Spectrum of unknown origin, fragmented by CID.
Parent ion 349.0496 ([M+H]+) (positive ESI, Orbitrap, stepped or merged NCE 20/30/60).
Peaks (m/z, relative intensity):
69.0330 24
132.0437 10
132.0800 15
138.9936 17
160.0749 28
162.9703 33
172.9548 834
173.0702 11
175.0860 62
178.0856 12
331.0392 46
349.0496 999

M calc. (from [M+H]+): 349.0496 - 1.0073 = 348.0423 Da
Mass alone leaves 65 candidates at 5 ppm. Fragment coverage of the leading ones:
C12H13FN2O7S -1.2 ppm, 100%
C16H14ClN2O3P -2.1 ppm, 100%
C17H14Cl2N2O2 -2.6 ppm, 100%
Tie-break: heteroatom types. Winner C17H14Cl2N2O2 (-2.6 ppm, RDBE 11); runner-up C12H13FN2O7S needs more element kinds.
Explaining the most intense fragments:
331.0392 C17H13Cl2N2O+, loss of water (H2O)
175.0860 C10H11N2O+, loss of C7H4Cl2O
172.9548 C7H3Cl2O+, loss of C10H12N2O
Assign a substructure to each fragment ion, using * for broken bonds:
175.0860 *Nc1ccc(N2CCCC2=O)cc1
172.9548 *C(=O)c1ccc(Cl)c(Cl)c1
Correct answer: O=C(Nc1ccc(N2CCCC2=O)cc1)c1ccc(Cl)c(Cl)c1 with formula C17H14Cl2N2O2
